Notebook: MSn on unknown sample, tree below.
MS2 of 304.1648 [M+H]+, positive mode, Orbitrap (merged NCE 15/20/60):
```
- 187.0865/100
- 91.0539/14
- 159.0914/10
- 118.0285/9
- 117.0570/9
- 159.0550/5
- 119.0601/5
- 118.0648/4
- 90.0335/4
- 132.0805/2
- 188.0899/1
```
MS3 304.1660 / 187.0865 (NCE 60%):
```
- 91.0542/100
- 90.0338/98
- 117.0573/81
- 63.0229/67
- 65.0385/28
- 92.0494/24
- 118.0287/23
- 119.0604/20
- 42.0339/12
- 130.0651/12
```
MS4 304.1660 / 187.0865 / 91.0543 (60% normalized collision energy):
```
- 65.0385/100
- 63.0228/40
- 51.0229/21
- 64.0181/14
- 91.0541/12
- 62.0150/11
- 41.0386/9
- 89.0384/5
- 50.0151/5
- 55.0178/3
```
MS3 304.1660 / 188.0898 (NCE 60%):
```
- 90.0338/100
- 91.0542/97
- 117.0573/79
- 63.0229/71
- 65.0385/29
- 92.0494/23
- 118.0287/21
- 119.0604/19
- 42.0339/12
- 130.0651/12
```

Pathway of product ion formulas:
C16H22N3O3+, minus C5H11NO2 gives C11H11N2O+
{"formula": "C16H21N3O3", "smiles": "COC(=O)CCCNC(=O)c1ccc(N2CCC(C)=N2)cc1"}
